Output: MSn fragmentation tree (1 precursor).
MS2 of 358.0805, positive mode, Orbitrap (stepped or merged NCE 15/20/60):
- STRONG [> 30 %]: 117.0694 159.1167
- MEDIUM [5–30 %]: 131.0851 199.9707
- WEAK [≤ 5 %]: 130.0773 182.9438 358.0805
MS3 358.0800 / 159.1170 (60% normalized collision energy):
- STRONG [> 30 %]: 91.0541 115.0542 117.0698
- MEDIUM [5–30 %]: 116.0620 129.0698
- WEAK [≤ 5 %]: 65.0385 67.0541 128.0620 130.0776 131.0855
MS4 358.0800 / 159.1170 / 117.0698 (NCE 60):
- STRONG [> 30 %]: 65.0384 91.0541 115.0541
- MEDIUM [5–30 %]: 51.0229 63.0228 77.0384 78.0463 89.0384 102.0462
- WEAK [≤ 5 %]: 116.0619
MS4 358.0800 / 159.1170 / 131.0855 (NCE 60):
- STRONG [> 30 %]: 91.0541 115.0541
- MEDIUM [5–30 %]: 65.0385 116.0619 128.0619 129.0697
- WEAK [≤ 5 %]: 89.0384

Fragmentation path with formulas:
C19H21BrNO+, minus C7H6BrNO gives C12H15+, minus C3H6 gives C9H9+
C19H21BrNO+, minus C7H6BrNO gives C12H15+, minus C2H4 gives C10H11+
ADDUCT	[M+H]+
FORMULA	C19H20BrNO
SMILES	O=C(NC(C)c1ccc2c(c1)CCCC2)c1ccc(Br)cc1
